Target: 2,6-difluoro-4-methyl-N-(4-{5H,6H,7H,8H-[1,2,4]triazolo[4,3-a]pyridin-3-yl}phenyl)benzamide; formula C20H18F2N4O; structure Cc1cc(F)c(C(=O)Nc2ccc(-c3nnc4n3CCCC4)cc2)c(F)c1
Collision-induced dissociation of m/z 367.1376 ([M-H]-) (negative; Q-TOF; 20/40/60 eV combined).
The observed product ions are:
short (below 5%)	87.024
medium (5-30%)	367.138
tall (above 30% of base peak)	107.030 127.037
Collision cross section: 200.6
